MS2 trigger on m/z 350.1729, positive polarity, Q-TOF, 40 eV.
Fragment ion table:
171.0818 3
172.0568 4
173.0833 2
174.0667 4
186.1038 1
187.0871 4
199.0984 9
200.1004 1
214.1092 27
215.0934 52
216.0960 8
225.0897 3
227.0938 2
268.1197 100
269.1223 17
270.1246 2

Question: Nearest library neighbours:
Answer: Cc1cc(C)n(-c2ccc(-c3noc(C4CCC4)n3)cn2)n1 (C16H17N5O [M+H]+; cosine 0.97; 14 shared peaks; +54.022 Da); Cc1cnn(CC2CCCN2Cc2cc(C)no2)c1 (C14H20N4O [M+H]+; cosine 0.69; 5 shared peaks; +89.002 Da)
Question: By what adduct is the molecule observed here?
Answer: [M+H]+
Question: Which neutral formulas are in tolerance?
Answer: C20H22F3NO (+0.8 ppm), C18H19N7O (+1.5 ppm), C10H23F4N7S (-4.5 ppm), C11H24N7O4P (+8.3 ppm), C17H26F3NOS (-8.9 ppm); 50 CHNOPSFCl formulas within 10 ppm
Question: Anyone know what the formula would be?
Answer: C18H19N7O
Question: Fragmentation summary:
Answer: 268.1197 C14H14N5O+, 214.1092 C11H12N5+, 174.0667 C9H8N3O+
Question: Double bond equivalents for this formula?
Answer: 13
Question: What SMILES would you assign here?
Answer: Cc1cnn(CCc2nc(-c3ccc(-n4nc(C)cc4C)nc3)no2)c1
Question: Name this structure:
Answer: 2-(3,5-dimethyl-1H-pyrazol-1-yl)-5-{5-[2-(4-methyl-1H-pyrazol-1-yl)ethyl]-1,2,4-oxadiazol-3-yl}pyridine
